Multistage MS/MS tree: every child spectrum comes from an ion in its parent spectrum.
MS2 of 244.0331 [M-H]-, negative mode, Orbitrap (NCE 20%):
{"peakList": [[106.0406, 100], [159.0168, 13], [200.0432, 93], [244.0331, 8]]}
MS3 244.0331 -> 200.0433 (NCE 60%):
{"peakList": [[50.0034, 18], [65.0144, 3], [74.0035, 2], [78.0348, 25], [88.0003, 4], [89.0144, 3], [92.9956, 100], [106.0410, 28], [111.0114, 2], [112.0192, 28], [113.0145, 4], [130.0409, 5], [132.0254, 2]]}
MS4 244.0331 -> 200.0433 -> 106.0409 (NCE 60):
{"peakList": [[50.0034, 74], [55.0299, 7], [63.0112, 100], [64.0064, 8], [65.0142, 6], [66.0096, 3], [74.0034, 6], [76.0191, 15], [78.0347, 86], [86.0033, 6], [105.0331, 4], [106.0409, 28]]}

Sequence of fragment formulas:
C9H5F3N3O2- -(CO2)-> C8H5F3N3-
{"formula": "C9H6F3N3O2", "smiles": "Cc1cc2nc(C(=O)O)cc(C(F)(F)F)n2n1"}
